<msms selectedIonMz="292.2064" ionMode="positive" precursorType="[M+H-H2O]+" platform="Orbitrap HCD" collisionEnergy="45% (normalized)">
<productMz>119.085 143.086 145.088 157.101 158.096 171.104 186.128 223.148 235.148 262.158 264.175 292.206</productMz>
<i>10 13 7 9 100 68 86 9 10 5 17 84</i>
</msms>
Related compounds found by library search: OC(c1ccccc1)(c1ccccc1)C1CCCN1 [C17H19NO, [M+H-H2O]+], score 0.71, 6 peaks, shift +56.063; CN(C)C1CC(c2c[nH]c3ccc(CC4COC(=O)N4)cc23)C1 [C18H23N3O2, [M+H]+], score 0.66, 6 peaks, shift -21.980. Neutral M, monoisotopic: 309.2093. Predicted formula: C21H27NO. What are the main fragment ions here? 264.175 C19H22N+; 235.148 C18H19+; 186.128 C13H16N+; 171.104 C12H13N+; 158.096 C11H12N+; 157.101 C12H13+; 143.086 C11H11+; 119.085 C9H11+. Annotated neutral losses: C2H4 (ethylene) to 264.175. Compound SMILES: Cc1cc(C)cc(C(O)(c2cc(C)cc(C)c2)C2CCCN2)c1.
